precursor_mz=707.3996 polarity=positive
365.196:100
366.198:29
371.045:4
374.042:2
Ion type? [2M+Na]+
Formula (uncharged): C19H26N4O2
Annotated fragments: 365.196 C19H26N4NaO2+
MS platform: Bruker timsTOF Pro 2
Which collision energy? 20 eV
CCS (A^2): 262.6
